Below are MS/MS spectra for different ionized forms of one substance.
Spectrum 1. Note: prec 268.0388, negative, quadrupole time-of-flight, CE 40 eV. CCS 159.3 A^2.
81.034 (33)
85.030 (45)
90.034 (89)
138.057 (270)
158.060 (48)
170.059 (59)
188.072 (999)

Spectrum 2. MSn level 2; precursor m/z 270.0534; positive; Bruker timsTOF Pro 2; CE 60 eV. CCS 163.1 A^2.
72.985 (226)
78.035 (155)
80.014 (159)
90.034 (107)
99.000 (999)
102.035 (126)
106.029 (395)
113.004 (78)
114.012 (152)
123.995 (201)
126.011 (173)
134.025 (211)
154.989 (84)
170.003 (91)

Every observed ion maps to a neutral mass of 269.0461 from 268.0388 as [M-H]-; 269.0461 from 270.0534 as [M+H]+.
formula	C12H12ClNO4
fragments	from the [M+H]+ precursor, 134.025 C7H4NO2+, 126.011 C6H5ClN+, 123.995 C6H3ClN+, 106.029 C6H4NO+, 80.014 C4H2NO+
smiles	O=C(O)c1cc(NC(=O)C2CCOC2)ccc1Cl
name	2-chloro-5-(oxolane-3-amido)benzoic acid
